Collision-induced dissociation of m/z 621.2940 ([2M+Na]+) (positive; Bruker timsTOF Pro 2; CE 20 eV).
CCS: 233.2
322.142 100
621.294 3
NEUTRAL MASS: 299.1521
FORMULA: C18H21NO3
FRAGMENTS: 322.142 C18H21NNaO3+
